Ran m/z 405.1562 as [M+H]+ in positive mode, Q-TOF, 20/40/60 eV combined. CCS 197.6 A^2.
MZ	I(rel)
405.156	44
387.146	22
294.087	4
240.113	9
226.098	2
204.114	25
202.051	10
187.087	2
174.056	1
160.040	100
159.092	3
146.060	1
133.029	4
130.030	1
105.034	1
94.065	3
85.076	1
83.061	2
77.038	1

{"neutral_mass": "404.1485", "precursor_ion": "C22H21N4O4+", "fragments": "387.146 C22H19N4O3+; 240.113 C14H14N3O+; 204.114 C11H14N3O+; 202.051 C11H8NO3+; 160.040 C9H6NO2+; 159.092 C10H11N2+; 133.029 C8H5O2+", "neutral_losses": "H2O (water) to 387.146", "formula": "C22H20N4O4", "rdbe": "15", "groups": "amide; imide; benzene ring; pyrazole", "smiles": "Cc1c(NC(=O)CCN2C(=O)c3ccccc3C2=O)c(=O)n(-c2ccccc2)n1C"}
